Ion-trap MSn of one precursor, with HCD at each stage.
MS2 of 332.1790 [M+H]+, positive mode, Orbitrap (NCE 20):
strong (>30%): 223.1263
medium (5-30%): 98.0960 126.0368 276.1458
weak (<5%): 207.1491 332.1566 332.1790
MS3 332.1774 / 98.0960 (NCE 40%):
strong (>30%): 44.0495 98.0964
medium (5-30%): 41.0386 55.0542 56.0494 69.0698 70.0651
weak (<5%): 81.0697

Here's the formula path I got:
C18H26N3OS+, minus C12H14N2OS gives C6H12N+
formula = C18H25N3OS
smiles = Cc1cc(OCC2CCCN(Cc3sc(C)nc3C)C2)ccn1
